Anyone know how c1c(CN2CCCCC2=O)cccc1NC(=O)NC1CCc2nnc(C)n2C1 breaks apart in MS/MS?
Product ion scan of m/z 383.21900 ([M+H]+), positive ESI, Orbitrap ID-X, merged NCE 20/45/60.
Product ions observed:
m/z, intensidade, atribuição
106.06490, 61, C7H8N+
132.04425, 18, C8H6NO+
134.07108, 27, C7H8N3+
136.08678, 56, C7H10N3+
153.11331, 21, C7H13N4+
179.09273, 100, C8H11N4O+
284.15101, 18, C15H18N5O+
383.21880, 48, C20H27N6O2+
